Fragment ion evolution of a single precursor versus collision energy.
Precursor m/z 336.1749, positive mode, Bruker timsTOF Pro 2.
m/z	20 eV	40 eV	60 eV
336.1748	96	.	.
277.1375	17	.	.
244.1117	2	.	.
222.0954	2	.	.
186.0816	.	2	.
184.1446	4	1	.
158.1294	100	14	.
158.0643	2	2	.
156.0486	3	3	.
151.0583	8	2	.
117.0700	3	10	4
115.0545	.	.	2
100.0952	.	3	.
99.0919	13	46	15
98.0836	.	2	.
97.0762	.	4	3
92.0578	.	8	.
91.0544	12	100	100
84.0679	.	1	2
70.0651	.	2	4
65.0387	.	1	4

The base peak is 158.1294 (C7H16N3O+) when the collision energy is low and 91.0544 (C7H7+) when it is high.
{"adduct": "[M+H]+", "formula": "C17H25N3O2S", "smiles": "C(C)(SCc1ccccc1)C(=O)N1CCN(CC(=O)NC)CC1"}
